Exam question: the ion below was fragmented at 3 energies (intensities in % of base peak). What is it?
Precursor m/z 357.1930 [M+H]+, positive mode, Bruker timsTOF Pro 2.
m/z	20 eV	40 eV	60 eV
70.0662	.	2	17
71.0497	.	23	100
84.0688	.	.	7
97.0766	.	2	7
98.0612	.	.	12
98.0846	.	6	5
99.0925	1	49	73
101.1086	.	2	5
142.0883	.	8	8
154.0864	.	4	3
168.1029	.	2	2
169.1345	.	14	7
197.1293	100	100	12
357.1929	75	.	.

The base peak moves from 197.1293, C10H17N2O2+, at the lowest energy to 71.0497, C4H7O+, at the highest.
What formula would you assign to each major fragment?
197.1293 C10H17N2O2+; 169.1345 C9H17N2O+; 99.0925 C5H11N2+; 98.0612 C5H8NO+; 71.0497 C4H7O+; 70.0662 C4H8N+
MolecularFormula:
C19H24N4O3
Library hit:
N-(4-cyanophenyl)-3-[4-(oxolane-2-carbonyl)piperazin-1-yl]propanamide
Structure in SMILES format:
N#Cc1ccc(NC(=O)CCN2CCN(C(=O)C3CCCO3)CC2)cc1
